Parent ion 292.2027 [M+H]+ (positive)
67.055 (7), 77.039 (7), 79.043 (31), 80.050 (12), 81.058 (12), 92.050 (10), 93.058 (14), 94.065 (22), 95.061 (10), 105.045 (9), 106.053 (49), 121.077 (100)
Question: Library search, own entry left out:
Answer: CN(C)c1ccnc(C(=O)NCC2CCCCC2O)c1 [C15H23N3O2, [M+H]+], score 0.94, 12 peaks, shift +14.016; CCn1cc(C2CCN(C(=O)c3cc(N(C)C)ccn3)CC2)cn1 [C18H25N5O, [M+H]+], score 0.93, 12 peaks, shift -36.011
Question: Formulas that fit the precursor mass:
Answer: C13H26FN3O3 (-1.4 ppm), C16H25N3O2 (+2.6 ppm), C11H26ClN7 (+5.5 ppm), C9H22FN9O (+7.9 ppm), C13H29N3O2S (-9.0 ppm); 9 CHNOPSFCl formulas within 10 ppm
Question: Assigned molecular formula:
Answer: C16H25N3O2
Question: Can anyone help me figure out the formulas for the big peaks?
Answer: 121.077 C7H9N2+; 106.053 C6H6N2+; 95.061 C5H7N2+; 94.065 C6H8N+; 93.058 C6H7N+; 81.058 C5H7N+; 80.050 C5H6N+; 79.043 C5H5N+
Question: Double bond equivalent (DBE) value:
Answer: 6
Question: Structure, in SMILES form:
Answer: CN(C)c1ccnc(C(=O)NCC2(O)CCCCCC2)c1
Question: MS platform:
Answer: Bruker timsTOF Pro 2
Question: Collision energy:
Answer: 60 eV
Question: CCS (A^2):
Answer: 176.0
